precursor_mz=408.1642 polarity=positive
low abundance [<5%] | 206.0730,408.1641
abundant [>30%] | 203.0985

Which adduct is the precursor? [M+H]+. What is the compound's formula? C22H19F2N5O. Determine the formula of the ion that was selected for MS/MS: C22H20F2N5O+. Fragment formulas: 206.0730 C10H9FN3O+; 203.0985 C12H12FN2+. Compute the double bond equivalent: 15. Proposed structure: Cc1cnn(-c2ccc(C(C)NC(=O)c3c[nH]nc3-c3ccccc3F)cc2F)c1. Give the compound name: N-{1-[3-fluoro-4-(4-methyl-1H-pyrazol-1-yl)phenyl]ethyl}-3-(2-fluorophenyl)-1H-pyrazole-4-carboxamide. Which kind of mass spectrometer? Bruker timsTOF Pro 2. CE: 20 eV. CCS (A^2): 201.6.
